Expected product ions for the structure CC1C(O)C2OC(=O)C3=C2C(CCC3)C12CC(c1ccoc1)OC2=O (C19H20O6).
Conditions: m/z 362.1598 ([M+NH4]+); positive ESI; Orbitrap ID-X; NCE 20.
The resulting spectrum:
345.134 100 / 299.128 32 / 327.123 30 / 281.118 6 / 149.060 4
